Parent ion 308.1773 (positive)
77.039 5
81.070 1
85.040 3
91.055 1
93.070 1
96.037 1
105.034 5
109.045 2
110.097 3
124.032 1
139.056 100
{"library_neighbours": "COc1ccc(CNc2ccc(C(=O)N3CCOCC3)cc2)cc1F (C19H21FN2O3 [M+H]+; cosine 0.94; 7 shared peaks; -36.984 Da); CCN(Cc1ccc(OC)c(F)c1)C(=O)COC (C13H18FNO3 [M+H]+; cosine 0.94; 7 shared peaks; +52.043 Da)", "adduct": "[M+H]+", "formula": "C16H22FN3O2", "rdbe": "7", "smiles": "COc1ccc(CNC(=O)N2CC(N)C3(CCC3)C2)cc1F", "instrument": "Bruker timsTOF Pro 2", "collision_energy": "40 eV", "ccs": "174.0"}
